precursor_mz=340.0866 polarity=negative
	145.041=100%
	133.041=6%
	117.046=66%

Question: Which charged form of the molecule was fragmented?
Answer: [M-H]-
Question: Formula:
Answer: C18H16ClN3O2
Question: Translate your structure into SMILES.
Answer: O=C(Cn1c(=O)[nH]c2ccccc21)N1CCc2ccc(Cl)cc2C1
Question: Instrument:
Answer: Bruker timsTOF Pro 2
Question: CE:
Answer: 60 eV
Question: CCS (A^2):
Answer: 177.0
